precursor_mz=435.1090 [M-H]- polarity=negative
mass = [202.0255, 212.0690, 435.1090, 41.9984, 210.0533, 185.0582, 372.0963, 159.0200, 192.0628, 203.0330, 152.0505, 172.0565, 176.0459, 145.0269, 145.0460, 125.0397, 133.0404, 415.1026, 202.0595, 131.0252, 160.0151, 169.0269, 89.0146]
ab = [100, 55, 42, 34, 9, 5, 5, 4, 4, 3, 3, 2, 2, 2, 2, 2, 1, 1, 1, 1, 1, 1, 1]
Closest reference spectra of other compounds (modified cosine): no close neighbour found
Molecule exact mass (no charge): 436.1159
Which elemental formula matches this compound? C20H16F4N4O3
Translate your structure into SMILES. O=c1[nH]c(=O)c2c(C)cc(C(=O)N3CCC(F)(c4cccc(C(F)(F)F)c4)C3)nc2[nH]1
Instrument: Orbitrap ID-X, MSn scans merged into one pseudo-MS2
Collision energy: stepped or merged NCE 20/40/45/60
